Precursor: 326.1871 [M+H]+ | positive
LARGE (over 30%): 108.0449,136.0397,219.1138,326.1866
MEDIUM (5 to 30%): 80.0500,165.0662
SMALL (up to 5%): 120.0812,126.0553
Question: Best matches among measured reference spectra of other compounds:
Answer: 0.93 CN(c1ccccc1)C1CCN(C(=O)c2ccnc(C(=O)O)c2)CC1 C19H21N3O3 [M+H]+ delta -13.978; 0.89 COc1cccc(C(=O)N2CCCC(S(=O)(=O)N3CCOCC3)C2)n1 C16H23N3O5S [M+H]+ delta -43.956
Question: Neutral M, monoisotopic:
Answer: 325.1790
Question: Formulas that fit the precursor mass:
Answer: C19H23N3O2 (+2.4 ppm), C18H28ClNO2 (-3.2 ppm), C24H23N (-9.9 ppm); 28 CHNOPSFCl formulas within 10 ppm
Question: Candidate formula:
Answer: C19H23N3O2
Question: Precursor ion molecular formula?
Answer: C19H24N3O2+
Question: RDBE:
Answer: 10
Question: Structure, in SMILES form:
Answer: Cc1cc(O)nc(C(=O)N2CCC(N(C)c3ccccc3)CC2)c1
Question: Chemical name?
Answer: 4-methyl-6-{4-[methyl(phenyl)amino]piperidine-1-carbonyl}pyridin-2-ol
Question: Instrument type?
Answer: Bruker timsTOF Pro 2
Question: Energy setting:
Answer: stepped 20/40/60 eV
Question: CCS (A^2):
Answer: 174.1
